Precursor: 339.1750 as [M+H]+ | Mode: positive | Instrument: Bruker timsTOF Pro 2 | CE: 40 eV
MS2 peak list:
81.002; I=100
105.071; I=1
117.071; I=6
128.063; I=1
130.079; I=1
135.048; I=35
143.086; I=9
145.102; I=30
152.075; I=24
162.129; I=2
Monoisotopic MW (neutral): 338.1664. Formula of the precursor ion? C17H27N2O3S+. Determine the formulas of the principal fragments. 152.075 C5H14NO2S+; 145.102 C11H13+; 143.086 C11H11+; 135.048 C5H11O2S+; 81.002 CH5O2S+. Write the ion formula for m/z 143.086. C11H11+. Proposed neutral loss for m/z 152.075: C12H13NO. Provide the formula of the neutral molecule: C17H26N2O3S. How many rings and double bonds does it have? 6. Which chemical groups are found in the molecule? urea, benzene ring. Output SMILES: CC(CCS(C)(=O)=O)NC(=O)NCC1(C)Cc2ccccc2C1.
